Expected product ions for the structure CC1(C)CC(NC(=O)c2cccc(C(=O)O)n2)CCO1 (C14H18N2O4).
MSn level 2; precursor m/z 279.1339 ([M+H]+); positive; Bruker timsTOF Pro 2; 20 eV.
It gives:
* 69.071; 14 "C5H9+"
* 95.086; 100 "C7H11+"
* 113.096; 36 "C7H13O+"
* 121.041; 4 "C6H5N2O+"
* 149.035; 15 "C7H5N2O2+"
* 150.019; 12 "C7H4NO3+"
* 167.045; 93 "C7H7N2O3+"
* 168.041; 4
* 193.062; 50 "C9H9N2O3+"
* 205.061; 36 "C10H9N2O3+"
* 223.072; 38 "C10H11N2O4+"
* 235.109; 2 "C12H15N2O3+"
* 279.134; 12 "C14H19N2O4+"
